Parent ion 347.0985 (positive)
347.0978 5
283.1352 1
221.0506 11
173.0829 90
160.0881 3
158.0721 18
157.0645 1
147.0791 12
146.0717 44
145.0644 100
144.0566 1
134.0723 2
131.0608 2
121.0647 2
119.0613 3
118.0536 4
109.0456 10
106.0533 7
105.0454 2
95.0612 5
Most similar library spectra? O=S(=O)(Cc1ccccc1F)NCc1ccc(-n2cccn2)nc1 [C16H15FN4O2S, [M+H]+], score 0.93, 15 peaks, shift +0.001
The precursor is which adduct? [M+H]+
Chemical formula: C16H15FN4O2S
Diagnostic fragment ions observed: 109.0456 = fluorobenzyl
Which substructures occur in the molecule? sulfonamide; benzene ring; pyridine; pyrazole; aryl fluoride
Structure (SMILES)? O=S(=O)(Cc1cccc(F)c1)NCc1ccc(-n2cccn2)nc1
Instrument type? Bruker timsTOF Pro 2
CE: 40 eV
Collision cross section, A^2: 172.7
